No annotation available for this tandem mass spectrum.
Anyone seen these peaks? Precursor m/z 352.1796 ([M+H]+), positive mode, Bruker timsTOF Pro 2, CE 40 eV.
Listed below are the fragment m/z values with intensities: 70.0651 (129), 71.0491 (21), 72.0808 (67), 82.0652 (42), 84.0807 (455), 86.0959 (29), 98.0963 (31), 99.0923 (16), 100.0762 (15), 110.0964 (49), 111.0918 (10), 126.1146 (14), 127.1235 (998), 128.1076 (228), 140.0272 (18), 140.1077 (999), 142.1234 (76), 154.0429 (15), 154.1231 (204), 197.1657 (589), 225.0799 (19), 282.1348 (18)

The [M+H]+ assignment implies a neutral mass of 352.1796 - 1.0073 = 351.1723 Da.
Of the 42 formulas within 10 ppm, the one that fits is C18H26ClN3O2 (+2.8 ppm, RDBE 7).
Peak-by-peak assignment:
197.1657 C11H21N2O+, loss of C7H6ClNO
154.1231 C9H16NO+, loss of C9H11ClN2O
142.1234 C8H16NO+, loss of C10H11ClN2O
140.1077 C8H14NO+, loss of C10H13ClN2O
128.1076 C7H14NO+, loss of C11H13ClN2O
127.1235 C7H15N2+, loss of C11H12ClNO2
84.0807 C5H10N+, loss of C13H17ClN2O2
72.0808 C4H10N+, loss of C14H17ClN2O2
70.0651 C4H8N+, loss of C14H19ClN2O2
Structural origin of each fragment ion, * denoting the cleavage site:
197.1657 *C(C)N1CCCN(C(=O)CCC)CC1
154.1231 *CCCN(CC*)C(=O)CCC
127.1235 *C(C)N1CCCN(*)CC1
So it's Clc1ccccc1NC(=O)C(C)N1CCCN(C(=O)CCC)CC1, which fits C18H26ClN3O2.
